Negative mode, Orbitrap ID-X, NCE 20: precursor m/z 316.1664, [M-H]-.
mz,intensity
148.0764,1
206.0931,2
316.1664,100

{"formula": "C17H23N3O3", "smiles": "c1cc(C(=O)NNC(=O)C2CCCCC2)ccc1NC(=O)CC"}
